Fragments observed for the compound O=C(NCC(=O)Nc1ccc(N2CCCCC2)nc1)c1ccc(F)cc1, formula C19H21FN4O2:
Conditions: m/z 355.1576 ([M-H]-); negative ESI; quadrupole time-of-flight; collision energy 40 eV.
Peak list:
95.031   15 "C6H4F-"; 107.049   10 "C7H7O-"; 133.065   33; 134.042   47 "C8H5FN-"; 150.036   17 "C8H5FNO-"; 176.120   100 "C10H14N3-"; 178.032   83 "C9H5FNO2-"; 355.158   4 "C19H20FN4O2-"
CCS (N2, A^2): 196.8
